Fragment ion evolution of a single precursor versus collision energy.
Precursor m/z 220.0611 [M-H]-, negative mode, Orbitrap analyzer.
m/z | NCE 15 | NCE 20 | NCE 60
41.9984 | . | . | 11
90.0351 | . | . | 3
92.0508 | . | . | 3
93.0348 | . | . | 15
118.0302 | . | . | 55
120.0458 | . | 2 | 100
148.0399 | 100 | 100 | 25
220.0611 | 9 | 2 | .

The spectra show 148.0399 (C8H6NO2-) as the strongest signal at low energy, with 120.0458 (C7H6NO-) taking its place at high energy.
Which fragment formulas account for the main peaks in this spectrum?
148.0399 C8H6NO2-; 120.0458 C7H6NO-; 118.0302 C7H4NO-; 93.0348 C6H5O-; 41.9984 CNO-
Formula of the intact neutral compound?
C11H11NO4
SMILES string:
O=C(O)CCN1C(=O)COc2ccccc21
